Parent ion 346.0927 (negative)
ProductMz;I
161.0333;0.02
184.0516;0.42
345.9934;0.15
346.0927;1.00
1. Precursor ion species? [M-H]-
2. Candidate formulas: C17H17NO7 (-1.5 ppm), C16H12F3N5O (+1.7 ppm), C12H17F4NO6 (+2.2 ppm), C12H14N9O2P (-2.4 ppm), C18H18FNO3S (+2.4 ppm); 45 CHNOPSFCl formulas within 5 ppm
3. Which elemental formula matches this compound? C16H12F3N5O
4. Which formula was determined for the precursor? C16H11F3N5O-
5. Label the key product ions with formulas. 184.0516 C10H6N3O-
6. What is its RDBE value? 12
7. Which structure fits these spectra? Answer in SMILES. Cc1nc(C(=O)Nc2cccc(-c3ccn[nH]3)c2)cc(C(F)(F)F)n1
8. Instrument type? Orbitrap ID-X
9. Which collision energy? 20% (normalized)
